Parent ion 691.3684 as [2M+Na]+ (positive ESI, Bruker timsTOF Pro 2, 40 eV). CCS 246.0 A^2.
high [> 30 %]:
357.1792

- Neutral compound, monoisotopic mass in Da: 334.1893
- Top-ranked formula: C18H26N2O4
- Exercise: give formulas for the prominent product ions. 357.1792 C18H26N2NaO4+
